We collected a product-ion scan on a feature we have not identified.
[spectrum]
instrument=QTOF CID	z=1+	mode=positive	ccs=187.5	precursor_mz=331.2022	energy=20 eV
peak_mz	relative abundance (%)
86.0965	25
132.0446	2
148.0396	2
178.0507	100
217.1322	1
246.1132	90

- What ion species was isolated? [M+H]+
- MolecularFormula: C19H26N2O3
- Substructures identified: amide; benzene ring
- Proposed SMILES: O=C(COC1CCCC1)Nc1ccccc1C(=O)NC1CCCC1
